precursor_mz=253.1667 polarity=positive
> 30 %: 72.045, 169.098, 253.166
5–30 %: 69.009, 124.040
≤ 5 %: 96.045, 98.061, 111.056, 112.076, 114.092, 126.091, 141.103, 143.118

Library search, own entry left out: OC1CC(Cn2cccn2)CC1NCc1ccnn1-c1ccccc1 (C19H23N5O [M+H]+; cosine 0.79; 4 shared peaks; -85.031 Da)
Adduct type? [M+H]+
Formulas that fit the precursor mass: C9H21FN4O3 (-1.4 ppm), C12H20N4O2 (+3.2 ppm), C7H21ClN8 (+6.6 ppm); 6 CHNOPSFCl formulas within 10 ppm
What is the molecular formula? C12H20N4O2
What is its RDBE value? 5
SMILES: CC(C)c1noc(N2CCC(C(=O)N(C)C)C2)n1
Instrument: Bruker timsTOF Pro 2
Energy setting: 20/40/60 eV combined
CCS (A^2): 157.3
